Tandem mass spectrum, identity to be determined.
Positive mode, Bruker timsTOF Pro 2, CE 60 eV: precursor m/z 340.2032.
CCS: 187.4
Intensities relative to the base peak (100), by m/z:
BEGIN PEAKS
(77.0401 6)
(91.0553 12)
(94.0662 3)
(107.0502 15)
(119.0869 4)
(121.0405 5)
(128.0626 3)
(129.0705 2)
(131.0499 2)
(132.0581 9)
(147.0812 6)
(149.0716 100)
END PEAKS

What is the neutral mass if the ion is [M+H]+? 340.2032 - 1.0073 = 339.1959 Da.
Formula: C20H25N3O2, +3.7 ppm, RDBE 10 (one of 27 candidates at 10 ppm).
Main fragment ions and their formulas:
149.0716 C8H9N2O+, loss of C12H17NO
147.0812 C10H11O+, loss of C10H15N3O
132.0581 C7H6N3+, loss of C13H20O2
121.0405 C6H5N2O+, loss of C14H21NO
119.0869 C9H11+, loss of C11H15N3O2
107.0502 C7H7O+, loss of C13H19N3O
91.0553 C7H7+, loss of C13H19N3O2; benzyl/tropylium
77.0401 C6H5+, loss of C14H21N3O2; phenyl
Candidate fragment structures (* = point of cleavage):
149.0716 *C(=O)c1[nH]nc2c1CCCC2
147.0812 *CC(*)c1ccc(OCC)cc1
107.0502 *COc1ccc(*)cc1
77.0401 *c1ccc(*)cc1
Assigned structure CCOc1ccc(C2CCCN2C(=O)c2[nH]nc3c2CCCC3)cc1; molecular formula C20H25N3O2.
